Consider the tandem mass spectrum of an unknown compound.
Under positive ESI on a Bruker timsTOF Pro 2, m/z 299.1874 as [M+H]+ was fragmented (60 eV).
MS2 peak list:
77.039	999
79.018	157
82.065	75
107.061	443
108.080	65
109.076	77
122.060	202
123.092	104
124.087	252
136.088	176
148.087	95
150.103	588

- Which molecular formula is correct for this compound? C17H22N4O
- What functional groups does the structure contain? amide, aniline nitrogen, piperazine, pyrimidine, alkyne
- Which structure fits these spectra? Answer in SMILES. C#CC1(C(=O)N2CCN(c3nc(C)cc(C)n3)CC2)CCC1
